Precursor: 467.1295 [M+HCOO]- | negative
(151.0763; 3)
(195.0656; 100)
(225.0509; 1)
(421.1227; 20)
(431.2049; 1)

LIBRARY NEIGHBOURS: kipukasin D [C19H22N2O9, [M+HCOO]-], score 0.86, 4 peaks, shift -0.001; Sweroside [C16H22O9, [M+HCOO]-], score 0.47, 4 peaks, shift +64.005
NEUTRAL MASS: 422.1325
CANDIDATE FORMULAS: C19H22N2O9 (-2.9 ppm), C15H19ClN10O3 (-4.1 ppm), C15H24ClF5N4S (-4.1 ppm); 111 CHNOPSFCl formulas within 5 ppm
FORMULA: C19H22N2O9
CLASS: Nucleosides, nucleotides, and analogues > Pyrimidine nucleosides
NP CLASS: Carbohydrates / Nucleosides / Pyrimidine nucleos(t)ides
SMILES: COc1cc(C)c(C(=O)OC2C(O)C(CO)OC2n2ccc(=O)[nH]c2=O)c(OC)c1
NAME: kipukasin E
REPORTED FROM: Aspergillus versicolor
INSTRUMENT: Orbitrap ID-X
COLLISION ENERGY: NCE 15
